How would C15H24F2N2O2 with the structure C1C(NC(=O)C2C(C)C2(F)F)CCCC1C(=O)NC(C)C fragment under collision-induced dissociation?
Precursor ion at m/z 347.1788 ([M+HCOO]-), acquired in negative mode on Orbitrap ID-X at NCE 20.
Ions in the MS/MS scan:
44.9978  100%
176.1076  5% "C11H14NO-"
261.1605  7% "C15H21N2O2-"
281.1669  6% "C15H22FN2O2-"
301.1731  37% "C15H23F2N2O2-"
